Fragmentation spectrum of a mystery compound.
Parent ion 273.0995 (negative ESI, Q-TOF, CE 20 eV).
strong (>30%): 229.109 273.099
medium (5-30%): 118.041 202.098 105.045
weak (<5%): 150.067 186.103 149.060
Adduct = [M-H]-
Formula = C13H14N4O3
Smiles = O=C(O)C1CCCCN1C(=O)c1cnc2cccnn12
Name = 1-{imidazo[1,2-b]pyridazine-3-carbonyl}piperidine-2-carboxylic acid
